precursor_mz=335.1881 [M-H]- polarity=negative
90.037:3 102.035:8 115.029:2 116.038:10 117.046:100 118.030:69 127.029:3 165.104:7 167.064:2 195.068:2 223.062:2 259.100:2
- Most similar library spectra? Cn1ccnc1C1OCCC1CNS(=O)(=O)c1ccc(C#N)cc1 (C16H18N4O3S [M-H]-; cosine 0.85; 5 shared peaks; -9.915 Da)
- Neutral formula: C20H24N4O
- Assigned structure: Cc1nn(-c2ccc(C#N)cc2)c(NC(=O)CC2CCC(C)C2)c1C
- Which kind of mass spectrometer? Bruker timsTOF Pro 2
- Energy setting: 60 eV
- CCS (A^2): 189.8
